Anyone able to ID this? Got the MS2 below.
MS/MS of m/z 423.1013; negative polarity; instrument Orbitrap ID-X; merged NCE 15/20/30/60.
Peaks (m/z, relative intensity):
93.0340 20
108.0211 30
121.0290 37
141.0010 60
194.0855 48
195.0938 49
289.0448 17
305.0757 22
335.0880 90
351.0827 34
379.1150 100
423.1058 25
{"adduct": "[M-H]-", "formula": "C19H21FN2O6S", "smiles": "CCOc1ccc(S(=O)(=O)Nc2cc(F)cc(N3CCOCC3)c2)cc1C(=O)O"}
